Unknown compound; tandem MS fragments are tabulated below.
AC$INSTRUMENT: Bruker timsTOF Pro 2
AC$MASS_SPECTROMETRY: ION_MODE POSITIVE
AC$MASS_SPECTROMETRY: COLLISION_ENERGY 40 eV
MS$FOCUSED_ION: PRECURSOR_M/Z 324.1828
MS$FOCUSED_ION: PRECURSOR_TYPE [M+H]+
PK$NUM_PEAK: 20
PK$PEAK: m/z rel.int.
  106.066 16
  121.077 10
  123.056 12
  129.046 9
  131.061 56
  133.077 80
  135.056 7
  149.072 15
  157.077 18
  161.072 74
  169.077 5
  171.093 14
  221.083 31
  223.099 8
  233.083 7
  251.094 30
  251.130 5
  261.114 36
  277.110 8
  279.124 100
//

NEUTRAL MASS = 323.1746
FRAGMENTS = 279.124 C16H15N4O+, 161.072 C9H9N2O+, 133.077 C8H9N2+
NEUTRAL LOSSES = C2H7N (dimethylamine or ethylamine) to 279.124
FORMULA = C18H21N5O
RDBE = 11
SMILES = CN(C)C(=O)c1c[nH]nc1C1CCCN(c2ccc(C#N)cc2)C1
